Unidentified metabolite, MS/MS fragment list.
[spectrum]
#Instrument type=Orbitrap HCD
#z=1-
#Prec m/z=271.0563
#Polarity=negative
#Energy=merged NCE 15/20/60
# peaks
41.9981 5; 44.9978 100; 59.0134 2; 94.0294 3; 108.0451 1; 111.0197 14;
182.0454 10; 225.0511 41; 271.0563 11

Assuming [M+HCOO]-, subtracting the adduct gives 271.0563 - 44.9982 = 226.0581 Da for the neutral.
We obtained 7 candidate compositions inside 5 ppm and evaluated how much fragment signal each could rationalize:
C10H11FN2OS +2.1 ppm, 71%
C7H12F2N2O2S -2.9 ppm, 94%
C9H10N2O5 -3.9 ppm, 100%
C5H6F4N6 -4.0 ppm, 94%
C9H10N2O5 accounts for m/z 182.0454 as C8H8NO4-, something the runner-up C5H6F4N6 cannot do.
Assigned: C9H10N2O5; ppm error -3.9; rings + double bonds 6.
So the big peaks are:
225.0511 C9H9N2O5-, loss of formic acid from the adduct (CH2O2)
182.0454 C8H8NO4-, loss of C2H3NO3
111.0197 C4H3N2O2-, loss of C6H8O5
41.9981 CNO-, loss of C9H11NO6; cyanate
Proposed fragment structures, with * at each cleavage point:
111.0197 *Oc1nc(=O)ccn1*
Compound: O=c1ccn2c(n1)OC1C(O)C(CO)OC12; Formula: C9H10N2O5
